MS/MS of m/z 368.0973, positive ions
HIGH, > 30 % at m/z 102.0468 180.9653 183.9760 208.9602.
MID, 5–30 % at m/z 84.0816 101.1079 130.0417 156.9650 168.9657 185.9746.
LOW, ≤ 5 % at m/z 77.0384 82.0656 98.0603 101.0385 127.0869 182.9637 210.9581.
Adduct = [M+H]+
Neutral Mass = 367.0895
Formula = C16H22BrN3O2
Smiles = CC(=O)NC(CC(=O)N1CCC(CN)C1)c1ccc(Br)cc1
Instrument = Bruker timsTOF Pro 2
Collision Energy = 60 eV
Ccs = 182.1
